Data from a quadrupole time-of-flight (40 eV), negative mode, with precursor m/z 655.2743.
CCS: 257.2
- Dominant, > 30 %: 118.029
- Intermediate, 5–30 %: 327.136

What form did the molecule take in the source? [2M-H]-. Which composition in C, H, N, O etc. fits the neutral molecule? C18H20N2O4. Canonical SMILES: N#Cc1ccc(OCC(=O)N2C(C(=O)O)CC3CCCCC32)cc1. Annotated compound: 1-[2-(4-cyanophenoxy)acetyl]-octahydro-1H-indole-2-carboxylic acid.
